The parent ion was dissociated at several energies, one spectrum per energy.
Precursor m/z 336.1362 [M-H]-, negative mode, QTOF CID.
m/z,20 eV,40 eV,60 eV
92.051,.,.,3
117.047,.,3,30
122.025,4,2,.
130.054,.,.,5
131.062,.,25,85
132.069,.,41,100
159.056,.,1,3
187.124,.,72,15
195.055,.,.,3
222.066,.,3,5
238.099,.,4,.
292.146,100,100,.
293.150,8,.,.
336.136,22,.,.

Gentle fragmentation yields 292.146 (C18H18N3O-) as the main ion, while stronger fragmentation makes 132.069 (C8H8N2-) the main ion.
1. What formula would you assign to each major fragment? 292.146 C18H18N3O-, 187.124 C12H15N2-, 132.069 C8H8N2-, 131.062 C8H7N2-, 117.047 C7H5N2-
2. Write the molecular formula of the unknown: C19H19N3O3
3. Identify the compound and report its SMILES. C1CC1CN1CCN(C(=O)c2ccc(C(=O)O)cn2)c2ccccc21
